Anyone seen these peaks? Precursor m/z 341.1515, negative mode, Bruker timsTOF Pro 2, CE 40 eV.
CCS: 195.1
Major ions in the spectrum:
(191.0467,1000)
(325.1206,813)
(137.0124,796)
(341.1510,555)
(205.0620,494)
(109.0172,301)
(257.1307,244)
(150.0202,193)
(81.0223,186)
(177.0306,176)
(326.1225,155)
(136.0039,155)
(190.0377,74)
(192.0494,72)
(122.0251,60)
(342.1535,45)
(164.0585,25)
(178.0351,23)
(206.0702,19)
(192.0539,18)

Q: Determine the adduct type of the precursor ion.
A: [M-H]-
Q: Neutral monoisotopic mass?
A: 342.1580
Q: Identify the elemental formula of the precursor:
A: C19H21N2O4-
Q: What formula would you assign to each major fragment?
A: 325.1206 C18H17N2O4-; 257.1307 C15H17N2O2-; 205.0620 C10H9N2O3-; 191.0467 C9H7N2O3-; 109.0172 C5H3NO2-
Q: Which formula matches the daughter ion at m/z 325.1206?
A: C18H17N2O4-
Q: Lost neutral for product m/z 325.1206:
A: CH4
Q: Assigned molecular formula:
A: C19H22N2O4
Q: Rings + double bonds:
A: 10
Q: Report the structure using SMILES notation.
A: O(C)c1cccc(C2CCN(C(=O)c3c[nH]c(=O)cc3OC)CC2)c1
